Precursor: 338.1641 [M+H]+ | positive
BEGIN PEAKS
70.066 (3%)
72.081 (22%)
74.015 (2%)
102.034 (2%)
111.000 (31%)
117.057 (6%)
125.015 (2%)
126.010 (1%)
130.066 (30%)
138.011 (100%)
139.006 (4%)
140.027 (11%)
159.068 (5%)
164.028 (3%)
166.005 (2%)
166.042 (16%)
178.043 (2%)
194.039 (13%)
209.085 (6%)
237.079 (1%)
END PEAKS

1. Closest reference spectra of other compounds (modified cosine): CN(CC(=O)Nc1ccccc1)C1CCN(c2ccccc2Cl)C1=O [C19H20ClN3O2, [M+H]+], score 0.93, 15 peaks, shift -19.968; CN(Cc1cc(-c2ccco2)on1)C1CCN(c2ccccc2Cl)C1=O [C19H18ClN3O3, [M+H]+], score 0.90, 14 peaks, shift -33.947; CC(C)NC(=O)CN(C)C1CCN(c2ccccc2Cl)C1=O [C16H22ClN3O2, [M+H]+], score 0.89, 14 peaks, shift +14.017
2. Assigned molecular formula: C17H24ClN3O2
3. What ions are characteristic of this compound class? 125.015 = chlorobenzyl, 70.066 = pyrrolinium (proline/pyrrolidine immonium)
4. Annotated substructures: amide; lactam; tertiary amine; benzene ring; aryl chloride
5. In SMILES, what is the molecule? CCN(CC)C(=O)CN(C)C1CCN(c2ccccc2Cl)C1=O
6. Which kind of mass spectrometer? Bruker timsTOF Pro 2
7. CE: 60 eV
8. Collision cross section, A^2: 178.7
